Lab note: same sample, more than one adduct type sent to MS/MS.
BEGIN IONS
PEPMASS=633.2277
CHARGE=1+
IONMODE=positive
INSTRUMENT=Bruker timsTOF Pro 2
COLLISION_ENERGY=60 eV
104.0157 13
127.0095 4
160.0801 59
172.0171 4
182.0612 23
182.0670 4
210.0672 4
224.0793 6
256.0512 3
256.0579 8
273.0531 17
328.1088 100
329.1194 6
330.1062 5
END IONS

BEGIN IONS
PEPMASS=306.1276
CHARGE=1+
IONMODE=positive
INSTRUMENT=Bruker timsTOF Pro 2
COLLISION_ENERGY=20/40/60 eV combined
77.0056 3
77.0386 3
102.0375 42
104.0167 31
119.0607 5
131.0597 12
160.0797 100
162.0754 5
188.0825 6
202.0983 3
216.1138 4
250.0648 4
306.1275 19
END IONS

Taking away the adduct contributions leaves 305.1192 from 633.2277 as [2M+Na]+; 305.1203 from 306.1276 as [M+H]+.
- What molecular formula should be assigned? C15H19N3O2S
- Interpreted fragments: from the [M+H]+ precursor, 188.0825 C10H10N3O+; 160.0797 C7H14NOS+; 131.0597 C8H7N2+; 104.0167 C3H6NOS+; 102.0375 C4H8NS+
- Proposed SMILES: c1(CN2CCS(=O)CC2(C)C)nc(-c2ccccc2)no1
- Identify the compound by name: 3,3-dimethyl-4-[(3-phenyl-1,2,4-oxadiazol-5-yl)methyl]-1lambda4-thiomorpholin-1-one
